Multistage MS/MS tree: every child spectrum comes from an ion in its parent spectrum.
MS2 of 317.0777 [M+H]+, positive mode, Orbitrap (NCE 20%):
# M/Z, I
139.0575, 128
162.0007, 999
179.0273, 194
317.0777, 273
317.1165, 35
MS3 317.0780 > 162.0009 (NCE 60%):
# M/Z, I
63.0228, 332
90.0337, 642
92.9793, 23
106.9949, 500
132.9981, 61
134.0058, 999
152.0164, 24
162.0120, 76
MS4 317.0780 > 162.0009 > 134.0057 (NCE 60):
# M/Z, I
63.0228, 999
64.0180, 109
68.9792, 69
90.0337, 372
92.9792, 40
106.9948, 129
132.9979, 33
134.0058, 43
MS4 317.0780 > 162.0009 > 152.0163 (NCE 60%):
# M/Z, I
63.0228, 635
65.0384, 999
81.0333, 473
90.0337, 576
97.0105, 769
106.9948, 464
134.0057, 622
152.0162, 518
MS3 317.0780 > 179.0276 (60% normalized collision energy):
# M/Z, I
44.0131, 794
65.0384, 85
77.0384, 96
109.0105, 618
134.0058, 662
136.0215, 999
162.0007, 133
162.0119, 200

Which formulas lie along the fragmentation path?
C16H17N2OS2+ -(C8H13NS)-> C8H4NOS+ -(CO)-> C7H4NS+
C16H17N2OS2+ -(C8H10S)-> C8H7N2OS+
FORMULA	C16H16N2OS2
SMILES	c1(C(=O)NCC(C)(C)c2ccsc2)ccc2ncsc2c1
